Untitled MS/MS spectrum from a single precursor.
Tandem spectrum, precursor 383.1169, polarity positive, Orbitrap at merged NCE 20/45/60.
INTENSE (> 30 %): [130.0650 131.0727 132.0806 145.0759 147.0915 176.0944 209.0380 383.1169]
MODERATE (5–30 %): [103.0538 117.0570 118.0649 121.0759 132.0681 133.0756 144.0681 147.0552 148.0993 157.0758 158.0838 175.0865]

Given [M+H]+, one obtains M = 383.1169 - 1.0073 = 382.1096 Da.
Tolerance 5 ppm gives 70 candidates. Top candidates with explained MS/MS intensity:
C19H18N4O3S -0.9 ppm, 100%
C17H12F2N8O -1.5 ppm, 100%
C27H14N2O -2.6 ppm, 100%
In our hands C19H18N4O3S and C27H14N2O covered the product ions equally; we went with C19H18N4O3S (-0.9 ppm, RDBE 13).
Sub-formulas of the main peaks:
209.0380 C9H9N2O2S+, loss of C10H10N2O
176.0944 C10H12N2O+, loss of C9H7N2O2S
147.0915 C9H11N2+, loss of C10H8N2O3S
145.0759 C9H9N2+, loss of C10H10N2O3S
132.0806 C9H10N+, loss of C10H9N3O3S
131.0727 C9H9N+, loss of C10H10N3O3S
130.0650 C9H8N+, loss of C10H11N3O3S
Which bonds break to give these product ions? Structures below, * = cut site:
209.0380 *S(=O)(=O)c1cnn(-c2ccccc2)c1
176.0944 *Nc1ccc2c(c1)CCCC(=O)N2
145.0759 *c1cnn(-c2ccccc2)c1
Pretty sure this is O=C1CCCc2cc(NS(=O)(=O)c3cnn(-c4ccccc4)c3)ccc2N1 - formula checks out as C19H18N4O3S.
